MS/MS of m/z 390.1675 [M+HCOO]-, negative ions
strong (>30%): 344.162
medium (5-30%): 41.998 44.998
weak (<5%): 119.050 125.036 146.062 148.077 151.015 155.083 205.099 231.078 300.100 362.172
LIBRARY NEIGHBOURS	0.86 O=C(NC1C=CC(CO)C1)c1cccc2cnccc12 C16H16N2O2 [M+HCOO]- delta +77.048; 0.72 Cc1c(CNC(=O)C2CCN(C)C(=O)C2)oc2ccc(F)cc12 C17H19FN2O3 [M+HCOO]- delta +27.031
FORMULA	C18H23N3O4
SMILES	CCC1(CC)NC(=O)N(CC(=O)N2CCc3ccc(O)cc3C2)C1=O
INSTRUMENT	Orbitrap ID-X
COLLISION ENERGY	merged NCE 15/20/60
